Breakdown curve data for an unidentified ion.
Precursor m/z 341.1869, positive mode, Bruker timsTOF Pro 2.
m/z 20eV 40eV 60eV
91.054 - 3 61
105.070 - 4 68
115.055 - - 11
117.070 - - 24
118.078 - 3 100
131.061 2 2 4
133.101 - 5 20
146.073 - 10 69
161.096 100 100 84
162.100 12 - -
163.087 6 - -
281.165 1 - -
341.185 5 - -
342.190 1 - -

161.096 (C11H13O+) is most intense at low collision energy but is overtaken by 118.078 (C9H10+) at high collision energy.
Q: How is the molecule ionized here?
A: [M+H]+
Q: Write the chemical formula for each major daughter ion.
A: 161.096 C11H13O+, 146.073 C10H10O+, 133.101 C10H13+, 118.078 C9H10+, 117.070 C9H9+, 115.055 C9H7+
Q: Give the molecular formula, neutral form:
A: C20H24N2O3
Q: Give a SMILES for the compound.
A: COCC(=O)Nc1ccccc1NC(=O)c1ccc(C(C)(C)C)cc1
